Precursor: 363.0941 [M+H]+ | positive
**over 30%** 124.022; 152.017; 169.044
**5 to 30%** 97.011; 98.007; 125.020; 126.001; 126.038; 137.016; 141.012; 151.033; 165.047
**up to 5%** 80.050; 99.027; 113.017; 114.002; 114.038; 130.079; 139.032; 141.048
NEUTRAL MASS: 362.0856
FORMULA: C18H19ClN2O2S
SMILES: O=C(NC1(c2ccc(Cl)cc2)CCOCC1)c1scnc1C1CC1
INSTRUMENT: Bruker timsTOF Pro 2
COLLISION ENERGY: 40 eV
CCS: 189.4
